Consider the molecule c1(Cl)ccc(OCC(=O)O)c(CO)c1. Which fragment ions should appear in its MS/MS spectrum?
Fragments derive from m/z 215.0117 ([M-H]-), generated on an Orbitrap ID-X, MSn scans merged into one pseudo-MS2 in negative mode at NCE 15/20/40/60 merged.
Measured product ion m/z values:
Strong, above 30% of base peak	126.9954,154.9905,157.0060
Medium, 5-30%	215.0114
Weak, below 5%	75.0085,91.0188
